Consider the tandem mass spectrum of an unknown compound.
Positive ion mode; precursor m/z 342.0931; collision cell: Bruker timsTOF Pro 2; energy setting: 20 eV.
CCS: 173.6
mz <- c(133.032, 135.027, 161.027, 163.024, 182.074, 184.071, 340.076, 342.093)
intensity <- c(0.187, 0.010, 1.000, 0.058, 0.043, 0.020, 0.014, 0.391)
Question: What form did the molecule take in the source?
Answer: [M+H]+
Question: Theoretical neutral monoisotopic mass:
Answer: 341.0852
Question: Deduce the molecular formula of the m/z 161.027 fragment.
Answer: C6H9O3S+
Question: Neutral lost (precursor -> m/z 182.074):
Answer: C6H8O3S
Question: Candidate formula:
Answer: C16H20ClNO3S
Question: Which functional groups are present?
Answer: amide, sulfone, benzene ring, aryl chloride
Question: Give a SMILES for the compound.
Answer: Cc1ccc(Cl)c2c1N(C(=O)C1CCS(=O)(=O)CC1)CCC2
Question: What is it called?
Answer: 4-(5-chloro-8-methyl-1,2,3,4-tetrahydroquinoline-1-carbonyl)-1lambda6-thiane-1,1-dione
